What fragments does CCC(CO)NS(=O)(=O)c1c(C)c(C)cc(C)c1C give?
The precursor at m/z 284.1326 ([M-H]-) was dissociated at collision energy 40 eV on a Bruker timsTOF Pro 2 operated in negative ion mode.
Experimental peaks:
212.0755 100
78.9736 37
63.9632 27
133.1024 20
120.0124 19
197.0637 19
148.1138 12
149.0964 11
